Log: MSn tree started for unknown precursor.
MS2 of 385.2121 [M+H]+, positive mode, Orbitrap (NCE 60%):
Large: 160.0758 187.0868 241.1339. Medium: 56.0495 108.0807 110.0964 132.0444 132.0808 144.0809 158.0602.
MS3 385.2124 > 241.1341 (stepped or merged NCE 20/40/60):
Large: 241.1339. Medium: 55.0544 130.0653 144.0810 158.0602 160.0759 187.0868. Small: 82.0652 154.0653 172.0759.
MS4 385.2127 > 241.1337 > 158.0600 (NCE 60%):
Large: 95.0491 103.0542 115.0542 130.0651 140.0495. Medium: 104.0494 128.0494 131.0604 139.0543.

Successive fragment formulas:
C22H29N2O4+ -(C7H12O3)-> C15H17N2O+ -(C5H9N)-> C10H8NO+
Neutral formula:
C22H28N2O4
What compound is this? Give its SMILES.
CCC1CN2CCC3(C(=O)Nc4ccccc43)C2CC1C(=COC)C(=O)OC
Usual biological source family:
Rubiaceae
